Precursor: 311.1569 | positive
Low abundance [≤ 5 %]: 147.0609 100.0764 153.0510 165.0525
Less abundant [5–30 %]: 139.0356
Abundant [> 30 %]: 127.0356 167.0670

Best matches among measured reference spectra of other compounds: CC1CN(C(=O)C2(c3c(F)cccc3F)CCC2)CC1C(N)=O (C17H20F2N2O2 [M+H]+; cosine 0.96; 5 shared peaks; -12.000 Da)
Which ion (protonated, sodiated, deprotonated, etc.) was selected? [M+H]+
Computed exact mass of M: 310.1493
Best-fit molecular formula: C16H20F2N2O2
Any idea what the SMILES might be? c1(F)cccc(F)c1C1(C(=O)N2CCOC(CN)C2)CCC1
MS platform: Bruker timsTOF Pro 2
Which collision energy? 40 eV
CCS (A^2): 165.0
